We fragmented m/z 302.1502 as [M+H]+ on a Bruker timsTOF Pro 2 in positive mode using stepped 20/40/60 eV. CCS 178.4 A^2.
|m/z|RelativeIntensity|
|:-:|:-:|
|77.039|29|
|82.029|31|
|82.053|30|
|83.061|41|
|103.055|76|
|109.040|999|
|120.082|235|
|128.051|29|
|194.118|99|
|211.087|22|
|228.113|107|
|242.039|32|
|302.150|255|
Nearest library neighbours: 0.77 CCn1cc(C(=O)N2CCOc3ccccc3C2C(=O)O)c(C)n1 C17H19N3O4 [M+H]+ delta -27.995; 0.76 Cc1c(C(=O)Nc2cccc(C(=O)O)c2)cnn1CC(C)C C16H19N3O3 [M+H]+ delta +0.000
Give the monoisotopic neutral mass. 301.1426
Which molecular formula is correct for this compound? C16H19N3O3
Assign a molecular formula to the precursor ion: C16H20N3O3+
Annotate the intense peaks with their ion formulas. 228.113 C13H14N3O+, 120.082 C8H10N+, 109.040 C5H5N2O+
Functional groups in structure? ester; amide; benzene ring; pyrazole
Name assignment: ethyl 2-[(5-methyl-1H-pyrazol-4-yl)formamido]-3-phenylpropanoate
Any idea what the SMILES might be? CCOC(=O)C(Cc1ccccc1)NC(=O)c1cn[nH]c1C
